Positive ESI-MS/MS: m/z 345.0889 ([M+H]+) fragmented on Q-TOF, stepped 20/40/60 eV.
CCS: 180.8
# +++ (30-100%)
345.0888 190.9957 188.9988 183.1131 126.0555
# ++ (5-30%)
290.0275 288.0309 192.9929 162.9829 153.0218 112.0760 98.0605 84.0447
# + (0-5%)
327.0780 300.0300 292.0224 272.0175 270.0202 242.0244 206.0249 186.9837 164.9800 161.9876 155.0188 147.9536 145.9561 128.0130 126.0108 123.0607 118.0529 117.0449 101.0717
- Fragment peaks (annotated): 188.9988 C7H7Cl2N2+, 183.1131 C9H15N2O2+, 126.0555 C6H8NO2+
- The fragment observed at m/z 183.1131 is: C9H15N2O2+
- m/z 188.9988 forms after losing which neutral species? C7H12N2O2
- Give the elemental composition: C14H18Cl2N4O2
- From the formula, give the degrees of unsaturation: 7
- Which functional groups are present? amide, lactam, pyridine, aryl chloride
- SMILES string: CCN1CC(C(=O)NCCNc2ncc(Cl)cc2Cl)CC1=O
- Compound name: N-{2-[(3,5-dichloropyridin-2-yl)amino]ethyl}-1-ethyl-5-oxopyrrolidine-3-carboxamide
